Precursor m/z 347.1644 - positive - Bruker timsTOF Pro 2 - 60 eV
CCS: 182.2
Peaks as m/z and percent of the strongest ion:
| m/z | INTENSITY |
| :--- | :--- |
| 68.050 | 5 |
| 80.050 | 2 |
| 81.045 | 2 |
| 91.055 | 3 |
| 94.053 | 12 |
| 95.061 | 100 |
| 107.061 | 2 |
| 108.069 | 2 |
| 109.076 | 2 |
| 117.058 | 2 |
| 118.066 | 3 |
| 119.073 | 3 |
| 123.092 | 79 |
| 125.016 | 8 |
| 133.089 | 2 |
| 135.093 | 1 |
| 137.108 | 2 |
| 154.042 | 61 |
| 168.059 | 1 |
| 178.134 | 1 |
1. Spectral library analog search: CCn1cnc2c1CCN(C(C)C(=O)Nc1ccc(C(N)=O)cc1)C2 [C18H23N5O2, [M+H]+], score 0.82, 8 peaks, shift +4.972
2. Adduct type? [M+H]+
3. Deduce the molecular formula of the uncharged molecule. C18H23ClN4O
4. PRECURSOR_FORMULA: C18H24ClN4O+
5. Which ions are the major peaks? 154.042 C8H9ClN+, 125.016 C7H6Cl+, 123.092 C7H11N2+, 95.061 C5H7N2+, 94.053 C5H6N2+
6. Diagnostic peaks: 125.016 = chlorobenzyl
7. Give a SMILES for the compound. CCn1cnc2c1CCN(C(C)C(=O)Nc1cccc(Cl)c1C)C2
